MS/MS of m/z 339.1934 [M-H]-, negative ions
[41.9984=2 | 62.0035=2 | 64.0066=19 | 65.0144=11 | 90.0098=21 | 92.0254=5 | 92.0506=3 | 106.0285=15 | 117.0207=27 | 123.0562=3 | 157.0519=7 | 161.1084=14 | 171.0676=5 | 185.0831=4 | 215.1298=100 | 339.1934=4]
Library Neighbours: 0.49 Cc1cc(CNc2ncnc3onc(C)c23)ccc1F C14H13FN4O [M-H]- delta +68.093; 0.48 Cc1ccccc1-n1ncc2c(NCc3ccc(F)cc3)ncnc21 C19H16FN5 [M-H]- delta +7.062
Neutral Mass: 340.2012
Candidate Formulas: C23H26F2 (+1.2 ppm), C18H24N6O (-1.4 ppm), C16H34FO2PS (+1.6 ppm), C16H33ClO5 (-2.9 ppm), C15H33FN2OS2 (-3.4 ppm); 17 CHNOPSFCl formulas within 5 ppm
Formula: C18H24N6O
Precursor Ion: C18H23N6O-
Fragments: 215.1298 C12H15N4-; 185.0831 C10H9N4-; 171.0676 C9H7N4-; 117.0207 C5HN4-; 106.0285 C4H2N4-; 92.0506 C6H6N-; 92.0254 C4H2N3-; 90.0098 C4N3-
Smiles: CCCC(CCC)C(=O)Nc1c(C#N)cnn1-c1nc(C)cc(C)n1
Instrument: Orbitrap ID-X, MSn scans merged into one pseudo-MS2
Collision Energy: stepped or merged NCE 20/30/40/60
